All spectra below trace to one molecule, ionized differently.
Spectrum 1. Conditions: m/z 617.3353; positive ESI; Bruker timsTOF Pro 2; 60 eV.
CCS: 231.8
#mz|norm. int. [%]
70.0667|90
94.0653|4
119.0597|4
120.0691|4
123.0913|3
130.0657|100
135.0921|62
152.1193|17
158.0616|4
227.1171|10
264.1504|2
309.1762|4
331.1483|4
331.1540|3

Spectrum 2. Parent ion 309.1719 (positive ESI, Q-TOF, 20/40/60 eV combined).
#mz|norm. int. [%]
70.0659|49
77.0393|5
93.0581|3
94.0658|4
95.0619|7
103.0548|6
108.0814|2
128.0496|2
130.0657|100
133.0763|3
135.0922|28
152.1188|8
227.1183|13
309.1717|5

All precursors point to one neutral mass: 308.1640 from 617.3353 as [2M+H]+, 308.1646 from 309.1719 as [M+H]+.
1. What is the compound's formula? C18H20N4O
2. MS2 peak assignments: from the [2M+H]+ precursor, 227.1171 C14H15N2O+, 152.1193 C8H14N3+, 135.0921 C8H11N2+, 130.0657 C9H8N+, 70.0667 C4H8N+
3. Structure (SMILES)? Cn1cc(C2CCCN2C(=O)Cc2c[nH]c3ccccc23)cn1
